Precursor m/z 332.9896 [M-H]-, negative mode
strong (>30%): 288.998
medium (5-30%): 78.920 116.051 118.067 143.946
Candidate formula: C14H11BrN2O3. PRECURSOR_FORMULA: C14H10BrN2O3-. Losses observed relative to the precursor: CO2 (carbon dioxide) to 288.998. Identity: 1-(4-bromo-1H-pyrrole-2-carbonyl)-2,3-dihydro-1H-indole-3-carboxylic acid. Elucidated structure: O=C(O)C1CN(C(=O)c2cc(Br)c[nH]2)c2ccccc21. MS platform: Bruker timsTOF Pro 2. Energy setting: stepped 20/40/60 eV. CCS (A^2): 164.4.
